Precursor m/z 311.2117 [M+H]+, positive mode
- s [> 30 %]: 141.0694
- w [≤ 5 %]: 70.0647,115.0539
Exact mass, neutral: 310.2045
What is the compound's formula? C20H26N2O
Which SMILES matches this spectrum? CC(C)(C)NC(=O)C1CCN(Cc2cccc3ccccc23)C1
Instrument: Orbitrap ID-X
Which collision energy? NCE 60
